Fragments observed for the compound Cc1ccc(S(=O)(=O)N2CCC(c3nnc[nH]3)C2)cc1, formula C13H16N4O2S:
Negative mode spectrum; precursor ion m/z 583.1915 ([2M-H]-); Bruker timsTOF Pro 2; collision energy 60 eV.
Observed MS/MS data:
291.092 100 C13H15N4O2S-
170.028 3 C7H8NO2S-
155.017 27 C7H7O2S-
137.083 8 C6H9N4-
136.075 5
108.057 25 C5H6N3-
94.042 2 C4H4N3-
CCS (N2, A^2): 220.6
